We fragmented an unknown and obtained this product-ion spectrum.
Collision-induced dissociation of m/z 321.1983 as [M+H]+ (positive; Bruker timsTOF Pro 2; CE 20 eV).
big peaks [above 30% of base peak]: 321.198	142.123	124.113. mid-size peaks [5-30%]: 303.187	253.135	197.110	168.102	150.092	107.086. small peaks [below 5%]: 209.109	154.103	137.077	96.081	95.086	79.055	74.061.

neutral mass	320.1900
fragments	303.187 C18H24FN2O+; 253.135 C13H18FN2O2+; 168.102 C9H14NO2+; 142.123 C8H16NO+; 124.113 C8H14N+
neutral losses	H2O (water) to 303.187
formula	C18H25FN2O2
groups	alcohol; urea; benzene ring; piperidine; aryl fluoride
smiles	Cc1cc(F)ccc1CCNC(=O)N1CCC(O)CC12CCC2
